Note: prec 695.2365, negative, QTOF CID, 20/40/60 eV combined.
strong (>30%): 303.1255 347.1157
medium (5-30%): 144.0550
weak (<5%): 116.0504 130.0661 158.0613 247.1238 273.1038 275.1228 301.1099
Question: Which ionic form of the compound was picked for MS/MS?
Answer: [2M-H]-
Question: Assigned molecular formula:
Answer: C19H16N4O3
Question: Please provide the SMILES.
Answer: O=C(O)C1Cc2ccccc2CN1C(=O)c1ccc(-n2ccnn2)cc1
